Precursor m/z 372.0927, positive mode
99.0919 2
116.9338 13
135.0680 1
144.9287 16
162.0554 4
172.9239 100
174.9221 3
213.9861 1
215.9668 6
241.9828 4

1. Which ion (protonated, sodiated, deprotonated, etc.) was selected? [M+H]+
2. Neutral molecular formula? C15H22BrN3O3
3. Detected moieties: amide, tertiary amine, piperazine, furan, aryl bromide
4. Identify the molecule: 2-[4-(5-bromofuran-3-carbonyl)piperazin-1-yl]-N-tert-butylacetamide
5. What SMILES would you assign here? CC(C)(C)NC(=O)CN1CCN(C(=O)c2coc(Br)c2)CC1
6. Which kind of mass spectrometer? Bruker timsTOF Pro 2
7. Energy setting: 60 eV
8. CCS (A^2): 190.8
